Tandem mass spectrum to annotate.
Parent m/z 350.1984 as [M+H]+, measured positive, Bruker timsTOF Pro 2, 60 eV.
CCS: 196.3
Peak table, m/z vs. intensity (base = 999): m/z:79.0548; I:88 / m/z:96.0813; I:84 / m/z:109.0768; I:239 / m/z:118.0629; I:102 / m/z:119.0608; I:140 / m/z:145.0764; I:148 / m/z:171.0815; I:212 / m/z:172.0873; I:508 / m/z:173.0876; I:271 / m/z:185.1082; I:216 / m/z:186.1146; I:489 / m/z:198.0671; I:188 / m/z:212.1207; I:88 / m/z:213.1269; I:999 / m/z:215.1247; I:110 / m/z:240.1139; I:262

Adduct [M+H]+ -> M = 350.1984 - 1.0073 = 349.1911 Da
10 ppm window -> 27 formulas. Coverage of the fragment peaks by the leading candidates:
C17H24FN5O2 -0.8 ppm, 80%
C18H28N3O2P -2.3 ppm, 77%
C20H23N5O +2.5 ppm, 88%
C19H28ClN3O -2.8 ppm, 77%
C17H27N5OS -7.2 ppm, 84%
Fragment-based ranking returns C20H23N5O; error = +2.5 ppm, RDBE = 12.
What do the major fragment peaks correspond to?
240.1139 C14H14N3O+, loss of C6H10N2
198.0671 C11H8N3O+, loss of C9H16N2
186.1146 C12H14N2+, loss of C8H10N3O
185.1082 C12H13N2+, loss of C8H11N3O
172.0873 C10H10N3+, loss of C10H14N2O
119.0608 C7H7N2+, loss of C13H17N3O
109.0768 C6H9N2+, loss of C14H15N3O
Assigned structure Cc1n[nH]c(C)c1CC(=O)Nc1ccc(-c2ncc3n2CCCC3)cc1; molecular formula C20H23N5O.
